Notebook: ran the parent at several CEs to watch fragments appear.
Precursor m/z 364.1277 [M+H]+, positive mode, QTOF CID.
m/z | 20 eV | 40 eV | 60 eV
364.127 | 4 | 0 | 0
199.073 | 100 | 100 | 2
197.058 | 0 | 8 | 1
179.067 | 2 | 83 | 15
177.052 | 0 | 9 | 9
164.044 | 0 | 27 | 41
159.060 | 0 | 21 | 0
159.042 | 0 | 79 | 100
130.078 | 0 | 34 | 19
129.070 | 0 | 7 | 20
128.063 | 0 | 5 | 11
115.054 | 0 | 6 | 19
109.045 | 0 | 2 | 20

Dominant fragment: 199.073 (C11H10F3+) at low energy, 159.042 (C8H6F3+) at high energy.
Molecular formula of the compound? C18H16F3N3O2
Molecule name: [(S)-cyclopropyl[3-(trifluoromethyl)phenyl]methyl]({[3-(furan-2-yl)-1,2,4-oxadiazol-5-yl]methyl})amine
Compound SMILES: FC(F)(F)c1cccc(C(NCc2nc(-c3ccco3)no2)C2CC2)c1
